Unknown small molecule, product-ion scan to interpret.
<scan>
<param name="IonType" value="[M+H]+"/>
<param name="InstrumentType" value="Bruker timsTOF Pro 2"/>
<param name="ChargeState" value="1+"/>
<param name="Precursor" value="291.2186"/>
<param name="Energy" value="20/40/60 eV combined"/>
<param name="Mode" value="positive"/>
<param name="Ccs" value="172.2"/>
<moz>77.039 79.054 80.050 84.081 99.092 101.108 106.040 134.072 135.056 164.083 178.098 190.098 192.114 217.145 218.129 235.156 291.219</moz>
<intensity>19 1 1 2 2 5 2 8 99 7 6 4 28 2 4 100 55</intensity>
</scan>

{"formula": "C16H26N4O", "smiles": "C1CCN(C(C)(C)C)CCN1C(=O)c1cc(C2CC2)[nH]n1"}
